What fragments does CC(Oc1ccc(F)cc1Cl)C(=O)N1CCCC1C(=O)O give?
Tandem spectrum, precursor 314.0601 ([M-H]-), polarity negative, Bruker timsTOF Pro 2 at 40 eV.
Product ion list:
s [> 30 %]	144.986 [C6H3ClFO-]
m [5–30 %]	109.010 [C6H2FO-]	198.997 [C9H5ClFO2-]
CCS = 242.4
